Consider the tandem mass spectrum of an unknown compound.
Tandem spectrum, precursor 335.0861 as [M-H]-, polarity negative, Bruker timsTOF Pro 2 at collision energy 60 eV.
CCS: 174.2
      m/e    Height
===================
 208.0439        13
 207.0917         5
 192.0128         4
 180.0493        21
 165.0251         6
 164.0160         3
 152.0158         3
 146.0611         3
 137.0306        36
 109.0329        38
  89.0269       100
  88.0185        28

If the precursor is [M-H]-, then M = 335.0861 + 1.0073 = 336.0934 Da.
Entry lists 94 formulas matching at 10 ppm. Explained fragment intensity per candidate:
C13H15F3N2O5 +0.2 ppm, 100%
C19H16N2O2S +0.4 ppm, 100%
C16H17FN2O3S -3.0 ppm, 100%
C16H14F2N2O4 +3.6 ppm, 100%
C16H17FN2O3S or C13H15F3N2O5? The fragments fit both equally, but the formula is C16H17FN2O3S (-3.0 ppm, RDBE 9).
Going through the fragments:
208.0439 C10H10NO2S-, loss of C6H6FNO
180.0493 C9H10NOS-, loss of C7H6FNO2
137.0306 C7H7NS-, loss of C9H9FNO3
89.0269 C6H3N-, loss of C10H13FNO3S
88.0185 C6H2N-, loss of C10H14FNO3S
Bond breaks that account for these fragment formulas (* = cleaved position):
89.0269 *Nc1ccccc1*
88.0185 *Nc1ccccc1*
These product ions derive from c1(C)cc(NC(C)=O)cc(C)c1S(=O)(=O)Nc1ccccc1F, molecular formula C16H17FN2O3S.
